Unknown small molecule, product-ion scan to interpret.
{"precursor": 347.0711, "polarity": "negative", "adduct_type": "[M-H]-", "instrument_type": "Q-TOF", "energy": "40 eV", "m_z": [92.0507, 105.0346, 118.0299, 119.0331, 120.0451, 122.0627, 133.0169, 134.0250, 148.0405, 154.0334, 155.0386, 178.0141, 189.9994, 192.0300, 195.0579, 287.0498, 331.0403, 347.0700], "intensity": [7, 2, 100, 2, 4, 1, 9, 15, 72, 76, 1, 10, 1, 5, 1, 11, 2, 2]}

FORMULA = C16H16N2O5S
SMILES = COc1cc(NC(=O)c2cnc(C3CCCO3)s2)ccc1C(=O)O
NAME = 2-methoxy-4-[2-(oxolan-2-yl)-1,3-thiazole-5-amido]benzoic acid
